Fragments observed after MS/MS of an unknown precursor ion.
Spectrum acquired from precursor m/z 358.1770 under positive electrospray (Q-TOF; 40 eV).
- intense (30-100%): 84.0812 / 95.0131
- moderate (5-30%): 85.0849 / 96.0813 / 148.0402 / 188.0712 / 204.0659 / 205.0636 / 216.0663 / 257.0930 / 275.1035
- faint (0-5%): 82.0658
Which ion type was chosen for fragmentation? [M+H]+. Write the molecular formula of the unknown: C19H23N3O4. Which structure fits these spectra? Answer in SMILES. CN(C(=O)COc1cccc(NC(=O)c2ccco2)c1)C1CCNCC1.
